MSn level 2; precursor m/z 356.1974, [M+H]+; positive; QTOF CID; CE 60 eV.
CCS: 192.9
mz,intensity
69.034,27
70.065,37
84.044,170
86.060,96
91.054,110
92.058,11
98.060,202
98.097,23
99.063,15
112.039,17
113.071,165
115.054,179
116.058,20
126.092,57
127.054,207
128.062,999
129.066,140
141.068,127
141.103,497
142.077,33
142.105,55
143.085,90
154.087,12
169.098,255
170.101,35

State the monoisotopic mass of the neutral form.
355.1896
Which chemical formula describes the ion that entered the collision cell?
C20H26N3O3+
Formula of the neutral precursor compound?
C20H25N3O3
Calc. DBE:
10
Structure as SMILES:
CC1(C)NC(=O)N(CCCC(=O)N2CC=C(c3ccccc3)CC2)C1=O
